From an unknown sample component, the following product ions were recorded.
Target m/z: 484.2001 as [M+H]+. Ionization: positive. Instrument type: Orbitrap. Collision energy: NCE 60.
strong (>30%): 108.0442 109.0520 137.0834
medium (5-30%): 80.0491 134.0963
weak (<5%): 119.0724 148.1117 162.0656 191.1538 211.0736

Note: [M+H]+ assumed; M = 484.2001 - 1.0073 = 483.1928 Da.
Mass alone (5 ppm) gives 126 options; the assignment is C24H29N5O4S, error -2.5 ppm, RDBE 13.
Fragment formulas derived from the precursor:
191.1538 C12H19N2+, loss of C12H11N3O4S
162.0656 C8H8N3O+, loss of C16H22N2O3S
137.0834 C8H11NO+, loss of C16H19N4O3S
134.0963 C9H12N+, loss of C15H18N4O4S
109.0520 C6H7NO+, loss of C18H23N4O3S
108.0442 C6H6NO+, loss of C18H24N4O3S
80.0491 C5H6N+, loss of C19H24N4O4S
Observed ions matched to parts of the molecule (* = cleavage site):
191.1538 *N1CCN(c2cccc(C)c2)C(C)C1
137.0834 *Nc1ccc(OCC)cc1
109.0520 *Nc1ccc(O*)cc1
108.0442 *Nc1ccc(O*)cc1
Taken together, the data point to CCOc1ccc(NS(=O)(=O)c2cc(C(=O)N3CCN(c4cccc(C)c4)C(C)C3)n[nH]2)cc1 (C24H29N5O4S).
